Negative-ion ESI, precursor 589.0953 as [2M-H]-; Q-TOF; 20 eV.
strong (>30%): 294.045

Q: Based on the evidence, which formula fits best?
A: C13H13NO5S
Q: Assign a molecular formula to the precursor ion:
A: C26H25N2O10S2-
